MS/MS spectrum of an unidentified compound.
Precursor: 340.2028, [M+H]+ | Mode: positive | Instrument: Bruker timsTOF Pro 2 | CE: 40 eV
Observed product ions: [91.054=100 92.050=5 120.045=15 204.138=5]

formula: C20H25N3O2
smiles: Cc1ccc(C(=O)NC(C)C2CN(Cc3ccccc3)CCO2)cn1
name: N-[1-(4-benzylmorpholin-2-yl)ethyl]-6-methylpyridine-3-carboxamide
